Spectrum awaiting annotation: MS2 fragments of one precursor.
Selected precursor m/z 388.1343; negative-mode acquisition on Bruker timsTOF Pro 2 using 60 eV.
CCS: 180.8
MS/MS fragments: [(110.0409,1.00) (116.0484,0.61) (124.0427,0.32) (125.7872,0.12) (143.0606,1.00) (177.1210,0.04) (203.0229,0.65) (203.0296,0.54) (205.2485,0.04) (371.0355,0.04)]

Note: [M+HCOO]- assumed; M = 388.1343 - 44.9982 = 343.1361 Da.
Formula: C15H22FN3O3S, -1.4 ppm, RDBE 6 (one of 60 candidates at 10 ppm).
Breaking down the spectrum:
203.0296 C7H8FN2O2S-, loss of C9H15NO3
110.0409 C6H5FN-, loss of C10H18N2O5S
Which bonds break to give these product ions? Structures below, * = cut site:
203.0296 *N(*)c1ccc(S(=O)(=O)NC)cc1F
The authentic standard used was 2-{1-[2-fluoro-4-(methylsulfamoyl)phenyl]azepan-4-yl}acetamide, C15H22FN3O3S, SMILES CNS(=O)(=O)c1ccc(N2CCCC(CC(N)=O)CC2)c(F)c1.
Why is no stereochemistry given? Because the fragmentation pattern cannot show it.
